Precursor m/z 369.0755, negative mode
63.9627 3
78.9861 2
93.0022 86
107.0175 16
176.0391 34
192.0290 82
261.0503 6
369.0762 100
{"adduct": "[M-H]-", "neutral_mass": "370.0821", "formula": "C16H19FN2O3S2", "groups": "amide, sulfone, benzene ring, thiazole, aryl fluoride", "smiles": "C(c1ccc(F)cc1)c1ncc(C(=O)NC(C)CS(=O)(=O)CC)s1", "instrument": "Bruker timsTOF Pro 2", "collision_energy": "20 eV", "ccs": "190.0"}
